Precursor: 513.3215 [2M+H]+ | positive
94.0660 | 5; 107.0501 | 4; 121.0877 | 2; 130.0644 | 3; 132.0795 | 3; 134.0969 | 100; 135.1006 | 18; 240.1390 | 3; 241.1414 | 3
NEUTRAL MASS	256.1576
FORMULA	C16H20N2O
FRAGMENTS	134.0969 C9H12N+, 132.0795 C9H10N+, 107.0501 C7H7O+, 94.0660 C6H8N+
GROUPS	phenol; secondary amine; aniline nitrogen; benzene ring
SMILES	c1c(O)cccc1CNCc1cccc(N(C)C)c1
INSTRUMENT	Bruker timsTOF Pro 2
COLLISION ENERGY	60 eV
CCS	220.5
